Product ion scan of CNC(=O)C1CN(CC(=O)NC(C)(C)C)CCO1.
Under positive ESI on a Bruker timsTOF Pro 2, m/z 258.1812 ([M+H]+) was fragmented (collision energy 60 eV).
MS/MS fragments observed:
68.050 2 C4H6N+
70.029 4 C3H4NO+
70.066 3 C4H8N+
80.050 2 C5H6N+
85.052 2 C4H7NO+
86.061 28 C4H8NO+
96.045 13 C5H6NO+
98.061 100 C5H8NO+
100.076 5 C5H10NO+
114.056 14 C5H8NO2+
157.097 7 C7H13N2O2+
Ion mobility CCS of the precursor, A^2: 165.2
